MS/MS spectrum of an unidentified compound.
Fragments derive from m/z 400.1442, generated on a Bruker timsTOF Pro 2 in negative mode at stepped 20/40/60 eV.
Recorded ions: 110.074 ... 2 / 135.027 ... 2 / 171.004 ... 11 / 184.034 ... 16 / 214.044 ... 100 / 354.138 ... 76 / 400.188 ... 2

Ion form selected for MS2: [M+HCOO]-. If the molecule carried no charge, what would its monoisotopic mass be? 355.1463. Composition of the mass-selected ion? C18H24ClFN3O4-. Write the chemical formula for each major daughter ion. 354.138 C17H22ClFN3O2-, 214.044 C10H10ClFNO-, 184.034 C9H8ClFN-. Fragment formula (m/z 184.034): C9H8ClFN-. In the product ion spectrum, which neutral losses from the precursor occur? CH2O2 (formic acid from the adduct) to 354.138. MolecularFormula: C17H23ClFN3O2. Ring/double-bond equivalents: 7. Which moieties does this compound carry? secondary amine, urea, benzene ring, piperidine, morpholine, aryl fluoride, aryl chloride. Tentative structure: c1cc(F)c(Cl)cc1C1CN(C(=O)NCC2CCCNC2)CCO1.
